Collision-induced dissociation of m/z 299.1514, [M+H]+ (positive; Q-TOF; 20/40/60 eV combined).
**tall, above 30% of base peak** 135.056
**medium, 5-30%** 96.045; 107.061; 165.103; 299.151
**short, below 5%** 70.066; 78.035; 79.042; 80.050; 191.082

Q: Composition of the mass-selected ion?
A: C16H19N4O2+
Q: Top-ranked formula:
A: C16H18N4O2
Q: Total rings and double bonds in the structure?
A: 10
Q: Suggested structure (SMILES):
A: Cc1ccncc1NC(=O)N1CCC(Oc2cccnc2)C1
Q: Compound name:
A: N-(4-methylpyridin-3-yl)-3-(pyridin-3-yloxy)pyrrolidine-1-carboxamide
